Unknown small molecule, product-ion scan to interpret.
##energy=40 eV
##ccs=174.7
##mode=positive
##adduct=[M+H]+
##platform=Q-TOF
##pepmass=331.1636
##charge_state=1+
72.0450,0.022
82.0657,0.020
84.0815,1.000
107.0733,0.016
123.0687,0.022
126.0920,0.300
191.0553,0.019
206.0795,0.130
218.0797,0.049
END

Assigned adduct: [M+H]+. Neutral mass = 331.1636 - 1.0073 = 330.1563 Da.
Accurate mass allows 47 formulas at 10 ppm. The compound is C16H21F3N2O2 (+2.5 ppm, 6 rings plus double bonds).
Proposed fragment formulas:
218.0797 C10H11F3NO+, loss of C6H11NO
206.0795 C9H11F3NO+, loss of C7H11NO
126.0920 C7H12NO+, loss of C9H10F3NO
84.0815 C5H10N+, loss of C11H12F3NO2; tetrahydropyridinium (piperidine type)
Substructure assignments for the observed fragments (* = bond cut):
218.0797 *C(*)Nc1cccc(OCC(F)(F)F)c1C
206.0795 *Nc1cccc(OCC(F)(F)F)c1C
126.0920 *C1CCN(C(C)=O)CC1
84.0815 *C1CCN(*)CC1
What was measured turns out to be C1CN(C(C)=O)CCC1Nc1cccc(OCC(F)(F)F)c1C, i.e. C16H21F3N2O2.
